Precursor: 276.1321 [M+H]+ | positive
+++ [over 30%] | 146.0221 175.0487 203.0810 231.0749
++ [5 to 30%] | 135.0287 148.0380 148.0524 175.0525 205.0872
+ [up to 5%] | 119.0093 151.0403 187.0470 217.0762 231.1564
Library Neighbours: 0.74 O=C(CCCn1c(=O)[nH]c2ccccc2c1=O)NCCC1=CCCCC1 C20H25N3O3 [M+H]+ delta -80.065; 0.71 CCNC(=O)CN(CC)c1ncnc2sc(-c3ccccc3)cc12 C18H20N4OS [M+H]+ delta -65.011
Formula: C12H16F3N3O
Fragments: 231.0749 C10H10F3N2O+; 203.0810 C9H10F3N2+; 175.0487 C7H6F3N2+; 148.0380 C6H5F3N+; 146.0221 C6H3F3N+
Smiles: CCNC(=O)CN(CC)c1cc(C(F)(F)F)ccn1
Instrument: Bruker timsTOF Pro 2
Collision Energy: stepped 20/40/60 eV
Ccs: 157.0
